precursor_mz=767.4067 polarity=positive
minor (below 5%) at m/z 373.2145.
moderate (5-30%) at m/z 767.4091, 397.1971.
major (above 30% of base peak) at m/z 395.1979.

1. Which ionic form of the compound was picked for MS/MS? [2M+Na]+
2. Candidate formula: C18H32N2O4S
3. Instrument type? Bruker timsTOF Pro 2
4. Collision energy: 20 eV
5. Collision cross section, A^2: 267.4
